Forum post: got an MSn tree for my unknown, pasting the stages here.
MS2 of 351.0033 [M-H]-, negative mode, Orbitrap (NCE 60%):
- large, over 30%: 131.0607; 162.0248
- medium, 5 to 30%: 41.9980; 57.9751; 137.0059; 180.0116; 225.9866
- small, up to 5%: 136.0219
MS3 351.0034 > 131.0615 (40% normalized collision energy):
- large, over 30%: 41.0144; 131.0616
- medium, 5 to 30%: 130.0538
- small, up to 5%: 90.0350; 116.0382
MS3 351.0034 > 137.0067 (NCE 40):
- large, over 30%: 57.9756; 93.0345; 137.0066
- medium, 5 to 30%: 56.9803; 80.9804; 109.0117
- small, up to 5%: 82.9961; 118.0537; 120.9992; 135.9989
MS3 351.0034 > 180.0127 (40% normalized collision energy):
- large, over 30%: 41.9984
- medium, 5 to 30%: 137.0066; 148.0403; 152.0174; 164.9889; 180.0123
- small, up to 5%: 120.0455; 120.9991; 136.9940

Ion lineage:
C15H12ClN2O2S2- -(C7H5ClO2S2)-> C8H7N2-
C15H12ClN2O2S2- -(C8H7ClN2OS)-> C7H5OS-
C15H12ClN2O2S2- -(C7H6ClNS)-> C8H6NO2S-
Based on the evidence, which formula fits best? C15H13ClN2O2S2
In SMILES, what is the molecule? Cc1ccc2c(c1)NC(SCc1ccccc1Cl)=NS2(=O)=O
